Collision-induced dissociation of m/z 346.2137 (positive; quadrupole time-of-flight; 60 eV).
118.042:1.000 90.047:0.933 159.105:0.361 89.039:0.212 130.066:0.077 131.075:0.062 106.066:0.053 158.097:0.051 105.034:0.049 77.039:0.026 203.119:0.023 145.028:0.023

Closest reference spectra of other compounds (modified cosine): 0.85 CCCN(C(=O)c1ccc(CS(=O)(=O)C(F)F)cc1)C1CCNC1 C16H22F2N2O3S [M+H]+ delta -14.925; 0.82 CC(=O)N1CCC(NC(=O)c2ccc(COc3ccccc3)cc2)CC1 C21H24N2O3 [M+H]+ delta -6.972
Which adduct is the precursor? [M+H]+
Chemical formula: C19H27N3O3
Peak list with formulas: 159.105 C11H13N+, 131.075 C9H9N+, 130.066 C9H8N+, 90.047 C7H6+, 89.039 C7H5+
Tentative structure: CC1CN(Cc2ccc(C(=O)N3CCCC3C(N)=O)cc2)CC(C)O1
Substance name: 1-{4-[(2,6-dimethylmorpholin-4-yl)methyl]benzoyl}pyrrolidine-2-carboxamide
